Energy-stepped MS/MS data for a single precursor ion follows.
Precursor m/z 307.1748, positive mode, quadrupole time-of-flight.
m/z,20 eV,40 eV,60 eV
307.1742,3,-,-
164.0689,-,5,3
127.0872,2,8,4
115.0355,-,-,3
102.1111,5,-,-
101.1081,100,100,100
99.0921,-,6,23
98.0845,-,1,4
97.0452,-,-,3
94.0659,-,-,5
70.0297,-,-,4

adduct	[M+H]+
formula	C13H21F3N4O
smiles	CN1CCN(C(=O)NCC23CNCC2(C(F)(F)F)C3)CC1
